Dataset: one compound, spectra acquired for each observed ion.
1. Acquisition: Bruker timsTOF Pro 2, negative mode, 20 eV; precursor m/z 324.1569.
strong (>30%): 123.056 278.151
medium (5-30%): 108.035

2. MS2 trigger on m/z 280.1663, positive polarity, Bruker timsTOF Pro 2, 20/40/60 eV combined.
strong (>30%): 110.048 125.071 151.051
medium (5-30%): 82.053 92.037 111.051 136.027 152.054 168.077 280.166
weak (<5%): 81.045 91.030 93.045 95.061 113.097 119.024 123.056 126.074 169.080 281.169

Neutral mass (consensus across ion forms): 279.1587 from 324.1569 as [M+HCOO]-, 279.1590 from 280.1663 as [M+H]+
Question: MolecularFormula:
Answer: C14H21N3O3
Question: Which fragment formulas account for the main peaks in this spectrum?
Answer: from the [M+H]+ precursor, 168.077 C7H10N3O2+; 151.051 C7H7N2O2+; 136.027 C6H4N2O2+; 125.071 C6H9N2O+; 110.048 C5H6N2O+
Question: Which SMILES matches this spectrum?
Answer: CCC1(NC(=O)Nc2cccnc2OC)CCOCC1
